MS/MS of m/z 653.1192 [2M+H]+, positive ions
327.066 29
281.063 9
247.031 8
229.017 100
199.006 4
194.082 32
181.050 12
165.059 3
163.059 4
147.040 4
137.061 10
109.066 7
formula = C13H14N2O6S
name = 2-{4-methoxy-3-[(5-methyl-1,2-oxazol-4-yl)sulfamoyl]phenyl}acetic acid
smiles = COc1ccc(CC(=O)O)cc1S(=O)(=O)Nc1cnoc1C
instrument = Bruker timsTOF Pro 2
collision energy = 40 eV
ccs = 229.7
